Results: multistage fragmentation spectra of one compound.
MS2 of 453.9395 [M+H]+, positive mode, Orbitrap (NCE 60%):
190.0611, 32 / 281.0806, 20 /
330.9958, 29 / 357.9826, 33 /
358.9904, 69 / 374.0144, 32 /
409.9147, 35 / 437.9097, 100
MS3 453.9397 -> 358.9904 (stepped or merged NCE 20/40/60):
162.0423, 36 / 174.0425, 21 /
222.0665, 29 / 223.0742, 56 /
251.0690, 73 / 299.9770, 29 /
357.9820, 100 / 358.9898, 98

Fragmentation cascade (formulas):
C16H14Br2N3O3+ -(CH4Br)-> C15H10BrN3O3+
Give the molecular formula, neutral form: C16H13Br2N3O3
Compound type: Diazanaphthalenes / Benzodiazines
Please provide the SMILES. COc1cc2ncnc(Nc3cc(Br)c(O)c(Br)c3)c2cc1OC
Which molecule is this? WHI-P97
